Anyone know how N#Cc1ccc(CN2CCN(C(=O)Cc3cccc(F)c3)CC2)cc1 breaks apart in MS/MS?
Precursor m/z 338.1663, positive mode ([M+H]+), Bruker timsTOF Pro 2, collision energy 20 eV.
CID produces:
mass & Relative intensity \\
338.167 & 1.00 \\
202.134 & 0.69 \\
295.125 & 0.17 \\
109.045 & 0.08 \\
87.092 & 0.04 \\
206.098 & 0.04 \\
116.050 & 0.03 \\
200.118 & 0.02 \\
